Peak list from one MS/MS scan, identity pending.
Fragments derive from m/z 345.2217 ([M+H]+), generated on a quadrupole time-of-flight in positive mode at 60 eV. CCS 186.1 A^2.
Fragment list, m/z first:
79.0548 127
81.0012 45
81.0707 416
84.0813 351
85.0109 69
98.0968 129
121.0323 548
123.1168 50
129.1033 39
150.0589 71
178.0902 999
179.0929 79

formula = C17H32N2O3S
smiles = CCN(CC(=O)NC(C)C1CC2CCC1C2)C(C)CS(C)(=O)=O
name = N-(1-{bicyclo[2.2.1]heptan-2-yl}ethyl)-2-[ethyl(1-methanesulfonylpropan-2-yl)amino]acetamide
